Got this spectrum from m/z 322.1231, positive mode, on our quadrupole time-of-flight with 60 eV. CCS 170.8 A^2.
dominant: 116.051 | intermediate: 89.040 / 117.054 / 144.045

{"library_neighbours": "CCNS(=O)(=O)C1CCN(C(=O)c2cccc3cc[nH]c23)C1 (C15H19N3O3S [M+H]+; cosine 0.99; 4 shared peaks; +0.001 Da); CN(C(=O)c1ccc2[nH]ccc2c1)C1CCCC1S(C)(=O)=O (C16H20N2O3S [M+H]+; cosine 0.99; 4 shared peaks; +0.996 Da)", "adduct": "[M+H]+", "neutral_mass": "321.1147", "formula": "C15H19N3O3S", "fragments": "144.045 C9H6NO+; 116.051 C8H6N+", "rdbe": "8", "smiles": "CC1CN(C(=O)c2ccc3[nH]ccc3c2)CCN1S(C)(=O)=O", "name": "5-[(3S)-4-methanesulfonyl-3-methylpiperazine-1-carbonyl]-1H-indole"}
